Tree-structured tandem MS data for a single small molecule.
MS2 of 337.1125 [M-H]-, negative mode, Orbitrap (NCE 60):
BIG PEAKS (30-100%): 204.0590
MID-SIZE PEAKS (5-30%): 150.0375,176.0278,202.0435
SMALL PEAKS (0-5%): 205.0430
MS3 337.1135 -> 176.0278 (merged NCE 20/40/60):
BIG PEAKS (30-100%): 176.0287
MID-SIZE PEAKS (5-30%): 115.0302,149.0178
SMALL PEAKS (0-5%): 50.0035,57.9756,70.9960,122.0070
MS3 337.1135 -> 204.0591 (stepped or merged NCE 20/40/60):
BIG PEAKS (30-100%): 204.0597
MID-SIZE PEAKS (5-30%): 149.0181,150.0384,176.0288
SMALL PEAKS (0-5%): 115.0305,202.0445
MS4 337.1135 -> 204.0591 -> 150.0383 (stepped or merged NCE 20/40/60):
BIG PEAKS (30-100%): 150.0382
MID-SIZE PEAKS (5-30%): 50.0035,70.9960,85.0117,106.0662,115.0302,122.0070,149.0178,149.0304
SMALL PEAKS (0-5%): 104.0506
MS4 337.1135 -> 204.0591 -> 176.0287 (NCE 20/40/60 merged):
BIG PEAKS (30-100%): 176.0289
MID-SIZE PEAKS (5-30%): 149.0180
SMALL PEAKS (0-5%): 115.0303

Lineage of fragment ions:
C18H17N4OS- -(C10H11NO)-> C8H6N3S-
C18H17N4OS- -(C8H7NO)-> C10H10N3S- -(C2H2N2)-> C8H8NS-
C18H17N4OS- -(C8H7NO)-> C10H10N3S- -(C2H4)-> C8H6N3S-
- What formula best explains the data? C18H18N4OS
- Assigned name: 2-methyl-N'-(5,6,7,8-tetrahydro[1]benzothieno[2,3-d]pyrimidin-4-yl)benzohydrazide
- Molecular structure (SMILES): Cc1ccccc1C(=O)NNc1ncnc2sc3c(c12)CCCC3
